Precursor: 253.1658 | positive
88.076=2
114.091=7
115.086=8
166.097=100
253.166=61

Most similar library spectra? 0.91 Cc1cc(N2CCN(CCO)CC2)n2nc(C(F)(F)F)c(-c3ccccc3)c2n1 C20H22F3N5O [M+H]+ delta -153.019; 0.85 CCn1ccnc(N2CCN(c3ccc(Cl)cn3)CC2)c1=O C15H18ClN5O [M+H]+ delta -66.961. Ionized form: [M+H]+. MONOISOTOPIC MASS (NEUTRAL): 252.1586. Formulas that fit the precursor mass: C12H20N4O2 (-0.4 ppm), C7H21ClN8 (+3.0 ppm), C11H24O6 (+4.9 ppm), C9H21FN4O3 (-4.9 ppm). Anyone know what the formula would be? C12H20N4O2. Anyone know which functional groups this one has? alcohol, tertiary amine, piperazine. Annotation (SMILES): n1ccn(CC)c(=O)c1N1CCN(CCO)CC1. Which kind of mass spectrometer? Orbitrap ID-X. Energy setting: NCE 20.
